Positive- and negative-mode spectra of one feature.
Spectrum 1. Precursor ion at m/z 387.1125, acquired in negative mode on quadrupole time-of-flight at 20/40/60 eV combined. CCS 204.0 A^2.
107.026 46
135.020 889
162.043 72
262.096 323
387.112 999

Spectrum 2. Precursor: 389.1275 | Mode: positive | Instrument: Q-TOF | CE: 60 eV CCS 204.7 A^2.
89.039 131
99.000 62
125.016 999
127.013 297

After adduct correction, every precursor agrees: 388.1198 from 387.1125 as [M-H]-; 388.1202 from 389.1275 as [M+H]+.
FORMULA: C20H21ClN2O4
FRAGMENTS: from the [M+H]+ precursor, 125.016 C7H6Cl+, 89.039 C7H5+
SMILES: COC(=O)C1(C)CC(C(=O)Nc2ccc(=O)n(Cc3ccc(Cl)cc3)c2)C1
